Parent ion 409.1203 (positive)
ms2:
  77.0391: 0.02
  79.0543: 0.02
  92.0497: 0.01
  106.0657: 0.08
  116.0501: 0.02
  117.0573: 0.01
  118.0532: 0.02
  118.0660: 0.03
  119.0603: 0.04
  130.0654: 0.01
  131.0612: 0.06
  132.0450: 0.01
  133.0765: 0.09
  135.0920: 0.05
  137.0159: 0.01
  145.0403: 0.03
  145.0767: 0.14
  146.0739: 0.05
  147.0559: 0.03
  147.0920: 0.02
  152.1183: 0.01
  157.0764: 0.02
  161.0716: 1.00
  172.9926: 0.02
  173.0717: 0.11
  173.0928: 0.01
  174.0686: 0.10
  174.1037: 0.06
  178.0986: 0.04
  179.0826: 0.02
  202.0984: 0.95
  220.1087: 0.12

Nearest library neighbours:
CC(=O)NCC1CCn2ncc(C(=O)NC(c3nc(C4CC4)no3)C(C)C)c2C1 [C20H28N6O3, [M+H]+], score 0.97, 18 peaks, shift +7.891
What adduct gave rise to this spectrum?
[M+H]+
Monoisotopic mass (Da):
408.1120
Composition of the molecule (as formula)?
C19H22Cl2N4O2
Assigned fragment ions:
220.1087 C11H14N3O2+; 202.0984 C11H12N3O+; 173.0717 C10H9N2O+; 161.0716 C9H9N2O+; 145.0767 C9H9N2+; 133.0765 C8H9N2+; 131.0612 C8H7N2+; 106.0657 C7H8N+
What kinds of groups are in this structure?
amide; benzene ring; pyrazole; aryl chloride
Identify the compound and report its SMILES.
c1(Cl)cc(Cl)ccc1CCNC(=O)c1cnn2c1CC(CNC(C)=O)CC2
Instrument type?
Bruker timsTOF Pro 2
CE:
60 eV
CCS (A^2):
190.8
